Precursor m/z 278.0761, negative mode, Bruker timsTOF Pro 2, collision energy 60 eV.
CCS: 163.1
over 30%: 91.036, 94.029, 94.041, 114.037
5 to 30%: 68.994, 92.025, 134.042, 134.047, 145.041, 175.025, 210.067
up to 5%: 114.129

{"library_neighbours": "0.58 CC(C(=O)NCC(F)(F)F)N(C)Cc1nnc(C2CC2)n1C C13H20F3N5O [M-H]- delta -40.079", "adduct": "[M-H]-", "candidate_formulas": "C10H12F3N3O3 (+1.1 ppm), C18H14ClN (+6.8 ppm), C8H12ClF2N7 (+8.2 ppm), C12H19ClFNOS (-9.4 ppm); 30 CHNOPSFCl formulas within 10 ppm", "formula": "C10H12F3N3O3", "precursor_ion": "C10H11F3N3O3-", "smiles": "CC(CC(=O)Nc1ccn(CC(=O)O)n1)C(F)(F)F"}
